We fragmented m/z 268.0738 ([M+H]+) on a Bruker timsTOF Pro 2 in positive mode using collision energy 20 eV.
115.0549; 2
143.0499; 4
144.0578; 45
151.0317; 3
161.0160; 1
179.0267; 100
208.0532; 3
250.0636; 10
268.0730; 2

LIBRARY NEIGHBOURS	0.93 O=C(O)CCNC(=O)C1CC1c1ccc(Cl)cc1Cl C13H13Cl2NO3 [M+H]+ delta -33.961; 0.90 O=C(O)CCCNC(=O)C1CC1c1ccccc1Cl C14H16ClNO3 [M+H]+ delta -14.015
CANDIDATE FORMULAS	C13H14ClNO3 (+1.1 ppm), C6H14ClN7OS (-1.4 ppm), C12H14NO4P (+1.8 ppm); 27 CHNOPSFCl formulas within 10 ppm
FORMULA	C13H14ClNO3
NEUTRAL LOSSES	H2O (water) to 250.0636
RDBE	7
SMILES	O=C(O)CCNC(=O)C1CC1c1ccccc1Cl
